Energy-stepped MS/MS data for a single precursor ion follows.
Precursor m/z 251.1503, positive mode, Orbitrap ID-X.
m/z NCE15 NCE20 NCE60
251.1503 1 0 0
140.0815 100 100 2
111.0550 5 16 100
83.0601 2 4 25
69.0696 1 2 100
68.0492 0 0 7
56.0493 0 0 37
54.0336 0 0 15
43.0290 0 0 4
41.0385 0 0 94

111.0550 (C5H7N2O+) becomes the base peak at high energy, while 140.0815 (C6H10N3O+) holds that role at low energy.
Adduct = [M+H]+
Fragments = 140.0815 C6H10N3O+; 111.0550 C5H7N2O+; 83.0601 C4H7N2+; 69.0696 C5H9+; 56.0493 C3H6N+; 54.0336 C3H4N+; 41.0385 C3H5+
Formula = C12H18N4O2
Smiles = O=C(NCc1nc(C2CC2)no1)NC1CCCC1
